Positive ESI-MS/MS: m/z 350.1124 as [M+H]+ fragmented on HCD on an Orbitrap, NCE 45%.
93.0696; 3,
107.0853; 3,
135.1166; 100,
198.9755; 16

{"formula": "C18H24BrNO", "precursor_ion": "C18H25BrNO+", "fragments": "198.9755 C8H8BrO+; 135.1166 C10H15+", "rdbe": "7", "name": "ABMA", "smiles": "COc1ccc(Br)cc1CNC12CC3CC(CC(C3)C1)C2"}
